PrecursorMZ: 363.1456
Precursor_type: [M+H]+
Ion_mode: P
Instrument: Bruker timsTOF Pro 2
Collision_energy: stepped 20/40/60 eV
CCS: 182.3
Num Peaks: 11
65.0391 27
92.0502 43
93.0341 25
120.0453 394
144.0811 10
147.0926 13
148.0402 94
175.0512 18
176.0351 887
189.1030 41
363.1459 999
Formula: C20H18N4O3
Smiles: Cc1cc(NC(=O)c2cccc3c2oc(=O)n3C)n(-c2ccccc2C)n1
